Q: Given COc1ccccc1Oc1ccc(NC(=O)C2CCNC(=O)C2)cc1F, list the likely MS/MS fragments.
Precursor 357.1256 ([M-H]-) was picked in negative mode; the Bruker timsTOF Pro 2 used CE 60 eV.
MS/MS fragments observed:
>30%: 125.0277, 152.0154
5-30%: 76.0196, 104.0144, 124.0195
<5%: 96.0252, 136.0203, 177.0236, 197.0494, 224.0347
